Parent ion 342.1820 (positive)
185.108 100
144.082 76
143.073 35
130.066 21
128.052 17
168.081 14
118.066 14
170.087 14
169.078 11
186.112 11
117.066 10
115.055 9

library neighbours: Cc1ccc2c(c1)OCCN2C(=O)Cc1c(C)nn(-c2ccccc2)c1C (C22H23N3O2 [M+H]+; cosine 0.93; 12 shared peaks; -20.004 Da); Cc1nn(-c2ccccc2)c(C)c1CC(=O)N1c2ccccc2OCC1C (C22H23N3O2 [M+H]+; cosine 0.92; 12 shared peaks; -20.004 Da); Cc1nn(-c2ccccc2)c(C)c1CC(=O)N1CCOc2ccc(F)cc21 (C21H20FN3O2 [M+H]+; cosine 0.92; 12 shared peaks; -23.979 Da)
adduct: [M+H]+
neutral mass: 341.1739
formula: C19H23N3O3
fragments: 185.108 C12H13N2+, 169.078 C11H9N2+, 168.081 C12H10N+
rdbe: 10
groups: carboxylic acid, amide, benzene ring, piperidine, pyrazole
smiles: Cc1nn(-c2ccccc2)c(C)c1CC(=O)N1CCC(C(=O)O)CC1
instrument: Bruker timsTOF Pro 2
collision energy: 60 eV
ccs: 189.1
